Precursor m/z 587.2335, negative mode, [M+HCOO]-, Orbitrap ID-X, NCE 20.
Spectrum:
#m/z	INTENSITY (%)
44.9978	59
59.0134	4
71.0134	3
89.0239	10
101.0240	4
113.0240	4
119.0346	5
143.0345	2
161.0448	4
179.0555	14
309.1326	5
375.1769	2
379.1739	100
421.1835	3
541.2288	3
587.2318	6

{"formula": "C26H38O12", "name": "Jasminin", "smiles": "CC=C1C(OC2OC(CO)C(O)C(O)C2O)OC=C2C(=O)OC3CC(C(C)CO)C(COC(=O)CC21)C3C"}
